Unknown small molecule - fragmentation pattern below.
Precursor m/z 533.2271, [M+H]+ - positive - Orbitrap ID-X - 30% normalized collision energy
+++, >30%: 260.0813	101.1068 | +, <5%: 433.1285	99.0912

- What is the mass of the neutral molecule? 532.2198
- PRECURSOR_FORMULA: C29H28F3N6O+
- Fragmentation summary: 260.0813 C16H10N3O+; 101.1068 C5H13N2+; 99.0912 C5H11N2+
- Ion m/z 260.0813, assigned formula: C16H10N3O+
- Going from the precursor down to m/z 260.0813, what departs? C13H18F3N3
- Deduce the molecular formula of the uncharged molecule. C29H27F3N6O
- What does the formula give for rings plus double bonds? 18
- Which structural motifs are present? amide, tertiary amine, benzene ring, pyridine, piperazine, pyrazole, trifluoromethyl
- What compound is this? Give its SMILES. Cc1ccc(C(=O)Nc2ccc(CN3CCN(C)CC3)c(C(F)(F)F)c2)cc1C#Cc1cnc2[nH]ncc2c1
